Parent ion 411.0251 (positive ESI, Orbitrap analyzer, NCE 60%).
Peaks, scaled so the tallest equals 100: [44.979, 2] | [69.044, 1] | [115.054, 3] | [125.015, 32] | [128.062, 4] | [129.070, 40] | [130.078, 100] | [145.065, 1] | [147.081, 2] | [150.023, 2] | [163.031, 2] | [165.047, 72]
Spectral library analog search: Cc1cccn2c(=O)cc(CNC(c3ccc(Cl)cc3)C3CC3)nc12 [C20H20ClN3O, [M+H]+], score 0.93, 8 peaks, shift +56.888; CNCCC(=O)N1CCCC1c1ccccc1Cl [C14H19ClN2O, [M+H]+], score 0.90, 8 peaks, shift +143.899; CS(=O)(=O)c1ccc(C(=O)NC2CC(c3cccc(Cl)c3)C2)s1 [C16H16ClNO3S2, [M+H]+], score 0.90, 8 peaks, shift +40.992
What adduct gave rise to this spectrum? [M+H]+
Elemental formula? C19H17Cl3N2S
Top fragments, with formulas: 165.047 C10H10Cl+, 130.078 C10H10+, 129.070 C10H9+, 128.062 C10H8+, 125.015 C7H6Cl+
Ontology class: Phenylbutylamines
Structure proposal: Clc1ccc(CCC(Cn2ccnc2)Sc2c(Cl)cccc2Cl)cc1
Proposed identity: Butoconazole
